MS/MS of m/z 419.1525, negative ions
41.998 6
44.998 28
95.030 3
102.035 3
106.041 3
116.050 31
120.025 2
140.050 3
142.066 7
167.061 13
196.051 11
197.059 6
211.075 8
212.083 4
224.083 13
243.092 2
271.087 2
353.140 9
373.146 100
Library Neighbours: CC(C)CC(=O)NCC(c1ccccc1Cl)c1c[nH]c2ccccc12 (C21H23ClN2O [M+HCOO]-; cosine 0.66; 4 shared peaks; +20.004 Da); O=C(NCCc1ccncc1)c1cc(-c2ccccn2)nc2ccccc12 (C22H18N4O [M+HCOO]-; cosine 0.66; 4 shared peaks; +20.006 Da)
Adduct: [M+HCOO]-
Neutral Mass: 374.1543
Formula: C22H19FN4O
Smiles: Cn1ccnc1C(NC(=O)C1CC1c1ccc(C#N)cc1)c1ccccc1F
Instrument: Orbitrap ID-X, MSn scans merged into one pseudo-MS2
Collision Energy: merged NCE 15/20/40/60
